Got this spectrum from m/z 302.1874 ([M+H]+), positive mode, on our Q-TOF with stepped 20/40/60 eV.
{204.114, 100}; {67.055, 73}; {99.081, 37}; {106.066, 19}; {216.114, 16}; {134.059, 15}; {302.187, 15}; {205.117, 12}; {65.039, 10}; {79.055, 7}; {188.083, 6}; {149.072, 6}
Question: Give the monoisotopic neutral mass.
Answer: 301.1790
Question: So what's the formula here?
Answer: C17H23N3O2
Question: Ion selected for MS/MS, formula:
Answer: C17H24N3O2+
Question: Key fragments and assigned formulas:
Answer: 216.114 C12H14N3O+; 204.114 C11H14N3O+; 188.083 C10H10N3O+; 106.066 C7H8N+; 99.081 C6H11O+; 79.055 C6H7+; 67.055 C5H7+; 65.039 C5H5+
Question: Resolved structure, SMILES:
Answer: CCc1noc(-c2ccc(C)c(NC(COC)C3CC3)c2)n1
